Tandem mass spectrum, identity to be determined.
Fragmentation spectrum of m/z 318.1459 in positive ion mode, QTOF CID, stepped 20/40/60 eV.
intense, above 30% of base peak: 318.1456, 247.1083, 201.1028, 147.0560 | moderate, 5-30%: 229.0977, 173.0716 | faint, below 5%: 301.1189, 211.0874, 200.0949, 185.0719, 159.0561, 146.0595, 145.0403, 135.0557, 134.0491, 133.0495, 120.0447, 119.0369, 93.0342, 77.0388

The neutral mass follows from [M+H]+ as 318.1459 - 1.0073 = 317.1386 Da.
41 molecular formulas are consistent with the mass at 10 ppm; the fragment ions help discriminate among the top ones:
C16H19N3O4 +3.4 ppm, 98%
C10H20N7O3P +6.6 ppm, 87%
C9H16FN9O3 +8.2 ppm, 97%
Chosen: C16H19N3O4. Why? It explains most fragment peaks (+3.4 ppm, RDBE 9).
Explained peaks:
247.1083 C13H15N2O3+, loss of C3H5NO
229.0977 C13H13N2O2+, loss of C3H7NO2
201.1028 C12H13N2O+, loss of C4H7NO3
173.0716 C10H9N2O+, loss of C6H11NO3
147.0560 C8H7N2O+, loss of C8H13NO3
135.0557 C7H7N2O+, loss of C9H13NO3
134.0491 C7H6N2O+, loss of C9H14NO3
Matched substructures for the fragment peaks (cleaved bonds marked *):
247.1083 *OC(=O)C1CCN(c2nc3ccccc3o2)CC1
229.0977 *C(=O)C1CCN(c2nc3ccccc3o2)CC1
201.1028 *C1CCN(c2nc3ccccc3o2)CC1
135.0557 *N(*)c1nc2ccccc2o1
The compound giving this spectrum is 1-carbamoylethyl 1-(1,3-benzoxazol-2-yl)piperidine-4-carboxylate, C16H19N3O4, SMILES N1(c2nc3ccccc3o2)CCC(C(=O)OC(C)C(N)=O)CC1.
